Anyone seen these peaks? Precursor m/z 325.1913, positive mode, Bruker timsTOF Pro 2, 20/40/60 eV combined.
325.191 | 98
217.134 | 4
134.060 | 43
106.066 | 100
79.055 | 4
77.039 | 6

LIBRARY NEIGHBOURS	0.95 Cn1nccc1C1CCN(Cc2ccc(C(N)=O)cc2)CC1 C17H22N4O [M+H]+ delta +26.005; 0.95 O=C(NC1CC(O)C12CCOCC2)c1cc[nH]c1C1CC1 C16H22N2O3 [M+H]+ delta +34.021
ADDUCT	[M+H]+
NEUTRAL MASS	324.1838
FORMULA	C20H24N2O2
NAME	4-{[4-(4-methoxyphenyl)piperidin-1-yl]methyl}benzamide
SMILES	COc1ccc(C2CCN(Cc3ccc(C(N)=O)cc3)CC2)cc1
